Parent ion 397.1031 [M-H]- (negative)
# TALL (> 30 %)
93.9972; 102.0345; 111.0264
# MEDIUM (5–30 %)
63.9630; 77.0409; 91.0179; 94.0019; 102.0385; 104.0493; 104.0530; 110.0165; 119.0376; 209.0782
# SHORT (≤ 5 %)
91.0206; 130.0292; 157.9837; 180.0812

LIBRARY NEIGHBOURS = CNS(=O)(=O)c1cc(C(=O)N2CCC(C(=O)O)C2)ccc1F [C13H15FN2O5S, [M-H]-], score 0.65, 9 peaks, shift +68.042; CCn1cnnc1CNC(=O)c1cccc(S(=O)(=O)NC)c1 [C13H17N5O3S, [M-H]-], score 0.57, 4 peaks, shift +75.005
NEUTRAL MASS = 398.1100
CANDIDATE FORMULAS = C21H19FN2O3S (+0.8 ppm), C17H19FN2O8 (-5.4 ppm), C17H23Cl2F3N2O (-9.0 ppm); 194 CHNOPSFCl formulas within 10 ppm
FORMULA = C21H19FN2O3S
FRAGMENTS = 180.0812 C13H10N-; 130.0292 C8H4NO-; 119.0376 C7H5NO-; 104.0493 C7H6N-; 102.0345 C7H4N-; 93.9972 CH4NO2S-; 63.9630 O2S-
SMILES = CNS(=O)(=O)c1cc(C(=O)NC(c2ccccc2)c2ccccc2)ccc1F
INSTRUMENT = Bruker timsTOF Pro 2
COLLISION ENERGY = 60 eV
CCS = 201.6
